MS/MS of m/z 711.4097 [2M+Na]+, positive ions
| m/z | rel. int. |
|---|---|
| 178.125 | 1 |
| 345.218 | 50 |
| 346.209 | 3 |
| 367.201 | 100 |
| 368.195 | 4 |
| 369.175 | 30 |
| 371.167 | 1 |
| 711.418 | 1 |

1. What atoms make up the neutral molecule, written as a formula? C20H28N2O3
2. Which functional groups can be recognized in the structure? amide, methoxy, benzene ring, pyrrolidine
3. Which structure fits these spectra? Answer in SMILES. COc1ccc(C2CCN(C(=O)CNC(=O)CC3CCCC3)C2)cc1
4. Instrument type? Bruker timsTOF Pro 2
5. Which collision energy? 20 eV
6. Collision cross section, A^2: 276.0
